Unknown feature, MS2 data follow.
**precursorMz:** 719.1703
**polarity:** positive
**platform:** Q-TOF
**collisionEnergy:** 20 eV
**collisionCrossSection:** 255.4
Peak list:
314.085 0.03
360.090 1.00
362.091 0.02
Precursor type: [2M+H]+
Which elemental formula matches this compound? C18H17NO5S
Proposed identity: 2-(3-methanesulfonylbenzoyl)-1,2,3,4-tetrahydroisoquinoline-3-carboxylic acid
Write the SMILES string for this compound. CS(=O)(=O)c1cccc(C(=O)N2Cc3ccccc3CC2C(=O)O)c1
